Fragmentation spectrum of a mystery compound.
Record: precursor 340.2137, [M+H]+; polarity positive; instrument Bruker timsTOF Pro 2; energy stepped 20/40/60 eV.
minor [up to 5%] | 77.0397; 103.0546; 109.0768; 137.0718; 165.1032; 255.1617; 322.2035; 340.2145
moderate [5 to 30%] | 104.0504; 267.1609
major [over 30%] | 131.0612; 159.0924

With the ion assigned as [M+H]+, the free molecule has mass 340.2137 - 1.0073 = 339.2064.
22 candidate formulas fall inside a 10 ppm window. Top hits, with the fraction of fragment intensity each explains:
C19H25N5O +1.5 ppm, 100%
C16H26FN5O2 -1.9 ppm, 96%
C17H30N3O2P -3.4 ppm, 95%
C16H29N5OS -8.4 ppm, 95%
Highest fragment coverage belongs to C19H25N5O, which deviates by +1.5 ppm and has RDBE 10.
Explained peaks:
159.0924 C10H11N2+, loss of C9H15N3O
131.0612 C8H7N2+, loss of C11H19N3O
109.0768 C6H9N2+, loss of C13H17N3O
104.0504 C7H6N+, loss of C12H20N4O
77.0397 C6H5+, loss of C13H21N5O; phenyl
With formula C19H25N5O, the structure that explains the spectrum is CCn1nc(CNC2CCOC2c2cn(C)nc2C)c2ccccc21.
